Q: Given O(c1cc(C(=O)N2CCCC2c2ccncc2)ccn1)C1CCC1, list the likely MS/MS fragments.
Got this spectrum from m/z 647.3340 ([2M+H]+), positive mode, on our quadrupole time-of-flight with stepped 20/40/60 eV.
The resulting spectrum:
270.1219	142	C15H16N3O2+
324.1703	999	C19H22N3O2+
